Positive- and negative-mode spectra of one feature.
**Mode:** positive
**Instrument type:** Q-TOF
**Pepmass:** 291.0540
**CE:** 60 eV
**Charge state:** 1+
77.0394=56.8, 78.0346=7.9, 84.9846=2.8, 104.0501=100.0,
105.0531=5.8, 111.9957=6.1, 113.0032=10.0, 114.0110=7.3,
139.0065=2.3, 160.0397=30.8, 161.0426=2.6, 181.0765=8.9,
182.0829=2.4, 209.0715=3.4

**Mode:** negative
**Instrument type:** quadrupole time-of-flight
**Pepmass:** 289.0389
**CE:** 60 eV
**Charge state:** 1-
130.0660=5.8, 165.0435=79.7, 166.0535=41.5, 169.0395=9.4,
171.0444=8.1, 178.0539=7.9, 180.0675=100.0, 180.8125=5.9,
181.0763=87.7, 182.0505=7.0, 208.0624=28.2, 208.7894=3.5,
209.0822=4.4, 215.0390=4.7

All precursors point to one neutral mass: 290.0467 from 291.0540 as [M+H]+; 290.0462 from 289.0389 as [M-H]-.
- State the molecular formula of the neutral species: C14H11ClN2O3
- Fragmentation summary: from the [M-H]- precursor, 215.0390 C12H8ClN2-; 208.0624 C13H8N2O-; 181.0763 C12H9N2-; 180.0675 C9H10NO3-
- SMILES: Clc1cnccc1C(=O)Nc1ccc(C)cc1C(=O)O
- Name: 2-(3-chloropyridine-4-amido)-5-methylbenzoic acid
